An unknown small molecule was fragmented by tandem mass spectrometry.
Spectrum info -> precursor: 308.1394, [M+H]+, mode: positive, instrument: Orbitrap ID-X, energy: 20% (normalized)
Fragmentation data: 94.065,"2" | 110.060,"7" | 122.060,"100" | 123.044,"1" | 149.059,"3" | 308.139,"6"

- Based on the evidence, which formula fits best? C18H17N3O2
- Notes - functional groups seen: amide; methoxy; benzene ring; pyridine
- Propose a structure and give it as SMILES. COc1ncccc1CN(C)C(=O)c1nccc2ccccc12
- What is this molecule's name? N-[(2-METHOXYPYRIDIN-3-YL)METHYL]-N-METHYLISOQUINOLINE-1-CARBOXAMIDE
